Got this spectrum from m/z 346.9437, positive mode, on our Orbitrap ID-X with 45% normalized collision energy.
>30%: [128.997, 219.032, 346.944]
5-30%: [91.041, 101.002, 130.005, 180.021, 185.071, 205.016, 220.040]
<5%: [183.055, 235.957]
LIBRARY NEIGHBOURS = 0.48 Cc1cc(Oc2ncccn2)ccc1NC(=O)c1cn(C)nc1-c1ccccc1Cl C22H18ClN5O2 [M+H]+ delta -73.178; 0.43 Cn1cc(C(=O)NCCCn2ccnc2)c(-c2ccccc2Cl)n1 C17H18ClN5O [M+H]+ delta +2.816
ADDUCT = [M+H]+
FORMULA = C11H8ClIN2O
RDBE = 8
GROUPS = pyridine, aryl chloride
SMILES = Cc1nc(I)ccc1Oc1ccnc(Cl)c1
